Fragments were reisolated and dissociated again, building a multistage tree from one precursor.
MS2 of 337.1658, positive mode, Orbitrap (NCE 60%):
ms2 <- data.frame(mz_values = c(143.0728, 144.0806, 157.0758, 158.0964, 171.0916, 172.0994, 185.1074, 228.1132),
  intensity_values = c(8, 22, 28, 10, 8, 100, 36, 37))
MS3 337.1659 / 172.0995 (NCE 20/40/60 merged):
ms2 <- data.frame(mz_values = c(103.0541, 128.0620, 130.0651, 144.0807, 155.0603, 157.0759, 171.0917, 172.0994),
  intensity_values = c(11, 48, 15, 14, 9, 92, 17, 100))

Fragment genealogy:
C19H21N4O2+, minus C8H9N2O2 gives C11H12N2+
{"adduct": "[M+H]+", "formula": "C19H20N4O2", "smiles": "Cn1nccc1-c1ccc(CCNC(=O)c2cc(C3CC3)on2)cc1"}
